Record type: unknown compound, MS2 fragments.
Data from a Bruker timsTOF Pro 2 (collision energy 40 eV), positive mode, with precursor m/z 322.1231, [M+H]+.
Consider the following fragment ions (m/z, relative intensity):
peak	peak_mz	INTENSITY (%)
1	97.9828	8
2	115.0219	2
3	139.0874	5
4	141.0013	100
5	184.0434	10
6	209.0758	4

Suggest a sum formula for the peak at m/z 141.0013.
C6H5O2S+
Which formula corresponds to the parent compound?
C15H19N3O3S
Predicted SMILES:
COc1csc(C(=O)N2CCOCC2c2c(C)n[nH]c2C)c1
